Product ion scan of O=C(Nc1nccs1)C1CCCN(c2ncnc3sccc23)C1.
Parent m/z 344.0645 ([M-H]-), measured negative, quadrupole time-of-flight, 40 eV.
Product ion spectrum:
"m/z (Th)","norm. int."
"97.994","64"
"99.002","913"
"149.018","154"
"150.013","340"
"176.029","1000"
"218.075","121"
"286.078","558"
"344.063","56"
CCS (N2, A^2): 178.1
